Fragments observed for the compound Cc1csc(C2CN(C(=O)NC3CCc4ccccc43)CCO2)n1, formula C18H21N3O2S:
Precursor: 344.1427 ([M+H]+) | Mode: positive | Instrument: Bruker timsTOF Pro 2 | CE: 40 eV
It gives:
30-100%:
117.0703 211.0541
5-30%:
185.0749 114.0377 115.0547 142.0324
0-5%:
91.0546 72.0444 70.0289 167.0278 213.0516
